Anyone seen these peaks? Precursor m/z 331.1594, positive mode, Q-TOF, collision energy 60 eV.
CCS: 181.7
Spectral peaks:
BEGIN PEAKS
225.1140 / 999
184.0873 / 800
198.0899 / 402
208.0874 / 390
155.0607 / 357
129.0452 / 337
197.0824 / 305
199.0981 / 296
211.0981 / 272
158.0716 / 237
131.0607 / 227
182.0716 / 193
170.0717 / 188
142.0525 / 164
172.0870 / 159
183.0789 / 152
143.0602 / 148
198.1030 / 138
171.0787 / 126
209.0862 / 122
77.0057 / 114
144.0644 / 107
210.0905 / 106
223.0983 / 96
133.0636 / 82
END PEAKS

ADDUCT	[M+H]+
NEUTRAL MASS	330.1514
PRECURSOR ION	C17H23N4OS+
FORMULA	C17H22N4OS
GROUPS	aniline nitrogen; benzene ring; pyrazole; pyrimidine
SMILES	Cc1cc2nc(NCCS(=O)C(C)(C)C)c3ccccc3n2n1
NAME	2-methyl-N-[2-(2-methylpropane-2-sulfinyl)ethyl]pyrazolo[1,5-a]quinazolin-5-amine
